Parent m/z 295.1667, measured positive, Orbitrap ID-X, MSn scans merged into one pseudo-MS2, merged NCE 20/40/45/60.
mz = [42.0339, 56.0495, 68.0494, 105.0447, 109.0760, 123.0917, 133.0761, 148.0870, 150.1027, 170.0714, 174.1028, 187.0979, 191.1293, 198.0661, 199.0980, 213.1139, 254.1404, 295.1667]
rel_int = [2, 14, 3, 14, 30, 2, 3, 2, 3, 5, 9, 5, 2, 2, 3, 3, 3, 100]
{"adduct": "[M+H]+", "formula": "C16H18N6", "rdbe": "11", "smiles": "Cc1cc(Nc2c(C)nn(C)c2C)nc(-c2cccnc2)n1"}
